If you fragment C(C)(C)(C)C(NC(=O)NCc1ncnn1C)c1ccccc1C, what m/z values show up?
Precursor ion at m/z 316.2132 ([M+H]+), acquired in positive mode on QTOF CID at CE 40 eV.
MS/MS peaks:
- Major (over 30%): 84.056 [C3H6N3+]	96.056 [C4H6N3+]	105.070 [C8H9+]	113.082 [C4H9N4+]	119.086
- Moderate (5 to 30%): 139.062 [C5H7N4O+]
- Minor (up to 5%): 77.039 [C6H5+]	79.054 [C6H7+]	91.054 [C7H7+]	103.055 [C8H7+]	117.070
CCS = 177.6
